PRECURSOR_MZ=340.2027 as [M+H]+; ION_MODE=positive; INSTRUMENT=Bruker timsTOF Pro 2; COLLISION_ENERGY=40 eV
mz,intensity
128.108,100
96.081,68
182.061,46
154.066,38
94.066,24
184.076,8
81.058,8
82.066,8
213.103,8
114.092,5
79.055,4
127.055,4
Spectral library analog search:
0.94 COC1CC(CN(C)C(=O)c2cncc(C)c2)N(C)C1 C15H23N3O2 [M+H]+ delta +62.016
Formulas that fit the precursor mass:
C14H31Cl2N5 (-0.7 ppm), C11H27FN7O2P (+1.9 ppm), C20H25N3O2 (+2.2 ppm), C18H30NO3P (-2.7 ppm), C16H31ClFNO3 (-6.6 ppm); 29 CHNOPSFCl formulas within 10 ppm
Q: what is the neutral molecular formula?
C20H25N3O2
Contained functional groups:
amide; methoxy; tertiary amine; benzene ring; pyridine; pyrrolidine
Can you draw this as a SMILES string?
COC1CC(CN(C)C(=O)c2cncc(-c3ccccc3)c2)N(C)C1
Any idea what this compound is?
N-{[(2S,4S)-4-methoxy-1-methylpyrrolidin-2-yl]methyl}-N-methyl-5-phenylpyridine-3-carboxamide
